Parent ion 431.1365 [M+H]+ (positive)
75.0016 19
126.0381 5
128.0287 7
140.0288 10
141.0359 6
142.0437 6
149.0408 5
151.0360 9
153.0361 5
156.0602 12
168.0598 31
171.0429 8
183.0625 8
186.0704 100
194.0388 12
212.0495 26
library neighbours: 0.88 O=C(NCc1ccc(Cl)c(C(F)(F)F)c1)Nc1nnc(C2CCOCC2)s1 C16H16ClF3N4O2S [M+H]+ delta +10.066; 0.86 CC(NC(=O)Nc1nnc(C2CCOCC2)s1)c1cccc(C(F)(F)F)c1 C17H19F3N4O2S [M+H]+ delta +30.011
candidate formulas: C18H21F3N4O3S (+1.3 ppm), C11H21F6N6O3P (-5.7 ppm), C19H19F5N4S (+9.7 ppm); 240 CHNOPSFCl formulas within 10 ppm
formula: C18H21F3N4O3S
precursor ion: C18H22F3N4O3S+
fragments: 194.0388 C8H8N3OS+, 142.0437 C5H8N3S+
smiles: COCC(NC(=O)Nc1nnc(C2CCOCC2)s1)c1cccc(C(F)(F)F)c1
instrument: Bruker timsTOF Pro 2
collision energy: 60 eV
ccs: 203.7
